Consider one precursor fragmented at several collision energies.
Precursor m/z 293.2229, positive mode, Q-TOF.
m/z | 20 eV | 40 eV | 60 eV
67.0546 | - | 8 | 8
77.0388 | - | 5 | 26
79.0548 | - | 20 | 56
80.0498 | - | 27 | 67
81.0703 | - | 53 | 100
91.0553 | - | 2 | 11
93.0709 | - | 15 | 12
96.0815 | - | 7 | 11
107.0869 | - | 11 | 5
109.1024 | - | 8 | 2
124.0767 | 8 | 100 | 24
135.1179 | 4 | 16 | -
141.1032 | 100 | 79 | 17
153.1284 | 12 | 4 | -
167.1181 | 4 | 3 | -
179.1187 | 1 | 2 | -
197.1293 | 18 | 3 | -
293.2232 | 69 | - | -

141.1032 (C7H13N2O+) rules the low-energy spectrum, and 81.0703 (C6H9+) rules the high-energy one.
{"adduct": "[M+H]+", "fragments": "197.1293 C10H17N2O2+, 153.1284 C10H17O+, 141.1032 C7H13N2O+, 135.1179 C10H15+, 124.0767 C7H10NO+, 107.0869 C8H11+, 96.0815 C6H10N+, 93.0709 C7H9+", "formula": "C17H28N2O2", "smiles": "O=C(NC1CCOC2(CCCCC2)C1)N1CC2CCC1C2", "name": "N-{1-oxaspiro[5.5]undecan-4-yl}-2-azabicyclo[2.2.1]heptane-2-carboxamide"}
